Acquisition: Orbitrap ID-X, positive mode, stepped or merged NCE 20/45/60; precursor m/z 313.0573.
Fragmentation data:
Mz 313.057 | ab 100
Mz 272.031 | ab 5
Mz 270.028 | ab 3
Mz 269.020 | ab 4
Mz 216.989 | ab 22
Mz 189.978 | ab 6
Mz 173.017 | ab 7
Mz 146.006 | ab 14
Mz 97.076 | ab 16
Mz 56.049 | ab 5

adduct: [M+H]+
formula: C15H12N4S2
smiles: Cc1cc(C)n(-c2ncnc3scc(-c4cccs4)c23)n1
